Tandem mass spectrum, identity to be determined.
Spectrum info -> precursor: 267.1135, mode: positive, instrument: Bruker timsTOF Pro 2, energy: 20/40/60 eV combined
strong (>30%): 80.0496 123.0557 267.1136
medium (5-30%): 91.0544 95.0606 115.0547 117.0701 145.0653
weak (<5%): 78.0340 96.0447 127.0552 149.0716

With [M+H]+ as the ion type, we get M = 267.1135 - 1.0073 = 266.1062.
Formula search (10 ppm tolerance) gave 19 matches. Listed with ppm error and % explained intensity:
C13H15FN2O3 -1.7 ppm, 99%
C7H16FN6O2P +2.2 ppm, 100%
C16H14N2O2 +2.6 ppm, 99%
C9H11FN8O +8.4 ppm, 99%
Tie-break: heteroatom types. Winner C16H14N2O2 (+2.6 ppm, RDBE 11); runner-up C7H16FN6O2P needs more element kinds.
Assigned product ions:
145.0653 C10H9O+, loss of C6H6N2O
123.0557 C6H7N2O+, loss of C10H8O
117.0701 C9H9+, loss of C7H6N2O2
115.0547 C9H7+, loss of C7H8N2O2
95.0606 C5H7N2+, loss of C11H8O2
91.0544 C7H7+, loss of C9H8N2O2
80.0496 C5H6N+, loss of C11H9NO2
Matched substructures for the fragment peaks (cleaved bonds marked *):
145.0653 *C(C)c1cc2ccccc2o1
123.0557 *NC(=O)c1ccncc1
80.0496 *c1ccncc1
The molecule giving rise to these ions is CC(NC(=O)c1ccncc1)c1cc2ccccc2o1 (C16H14N2O2).
